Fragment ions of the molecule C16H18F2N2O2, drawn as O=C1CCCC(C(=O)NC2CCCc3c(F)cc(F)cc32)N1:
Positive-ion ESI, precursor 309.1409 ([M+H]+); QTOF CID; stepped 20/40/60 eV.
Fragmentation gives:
strong (>30%): 98.0602 [C5H8NO+] 127.0358 [C7H5F2+] 143.0820 [C6H11N2O2+] 167.0672 [C10H9F2+]
medium (5-30%): 147.0604 [C10H8F+] 152.0435 [C9H6F2+] 309.1418 [C16H19F2N2O2+]
weak (<5%): 70.0652 [C4H8N+] 151.0367 [C9H5F2+] 165.0512 [C10H7F2+]
CCS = 178.8
